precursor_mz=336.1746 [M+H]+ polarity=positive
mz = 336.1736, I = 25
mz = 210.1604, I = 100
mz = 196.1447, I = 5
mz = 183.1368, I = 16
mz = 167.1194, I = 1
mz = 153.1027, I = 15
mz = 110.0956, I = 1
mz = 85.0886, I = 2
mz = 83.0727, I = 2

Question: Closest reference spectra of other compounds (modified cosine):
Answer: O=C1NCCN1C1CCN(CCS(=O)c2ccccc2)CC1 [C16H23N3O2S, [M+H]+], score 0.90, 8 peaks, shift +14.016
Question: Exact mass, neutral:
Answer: 335.1667
Question: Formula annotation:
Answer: C17H25N3O2S
Question: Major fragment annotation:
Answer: 210.1604 C11H20N3O+, 196.1447 C10H18N3O+, 153.1027 C8H13N2O+
Question: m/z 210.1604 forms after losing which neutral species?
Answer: C6H6OS
Question: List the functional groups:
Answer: tertiary amine, urea, benzene ring, piperidine
Question: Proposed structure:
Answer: CN1CCN(C2CCN(CCS(=O)c3ccccc3)CC2)C1=O
Question: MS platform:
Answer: Bruker timsTOF Pro 2
Question: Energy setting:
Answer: 20 eV
Question: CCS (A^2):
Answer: 177.4
